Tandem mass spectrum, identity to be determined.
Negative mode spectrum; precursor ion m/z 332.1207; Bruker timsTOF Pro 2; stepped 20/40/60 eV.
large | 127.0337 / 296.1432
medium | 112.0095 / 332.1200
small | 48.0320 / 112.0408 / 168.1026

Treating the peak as [M+Cl]- leaves a neutral of 332.1207 - 34.9694 = 297.1513 Da.
Against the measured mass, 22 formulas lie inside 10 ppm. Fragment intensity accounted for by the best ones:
C12H17F2N7 -0.2 ppm, 99%
C14H23N3O2S +0.7 ppm, 100%
C9H18F3N7O -4.0 ppm, 100%
C14H20FN3O3 +8.2 ppm, 100%
C10H19N9S +9.7 ppm, 99%
Fragment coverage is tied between C14H23N3O2S and C9H18F3N7O; the assignment is C14H23N3O2S (+0.7 ppm, RDBE 5).
Interpretation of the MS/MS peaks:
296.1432 C14H22N3O2S-, loss of hydrogen chloride (ClH)
168.1026 C9H14NO2-, loss of C5H9ClN2S
127.0337 C5H7N2S-, loss of C9H16ClNO2
112.0095 C4H4N2S-, loss of C10H19ClNO2
Fragment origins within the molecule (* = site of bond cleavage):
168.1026 *C(=O)NCC1(CCO)CCCC1
127.0337 *Nc1nc(C)c(C)s1
The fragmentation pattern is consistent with Cc1nc(NC(=O)NCC2(CCO)CCCC2)sc1C, formula C14H23N3O2S.
